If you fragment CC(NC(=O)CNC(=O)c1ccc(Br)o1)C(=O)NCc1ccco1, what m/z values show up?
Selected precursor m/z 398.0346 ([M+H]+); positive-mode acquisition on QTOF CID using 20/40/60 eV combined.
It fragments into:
30-100%: 81.0336 [C5H5O+] 172.9240 [C5H2BrO2+]. 5-30%: 98.0601 [C5H8NO+] 169.0977 [C8H13N2O2+] 201.9500 [C6H5BrNO2+] 229.9453 [C7H5BrNO3+] 300.9820 [C10H10BrN2O4+]. 0-5%: 155.0460 [C6H7N2O3+] 272.9875 [C9H10BrN2O3+].
Collision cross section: 190.5
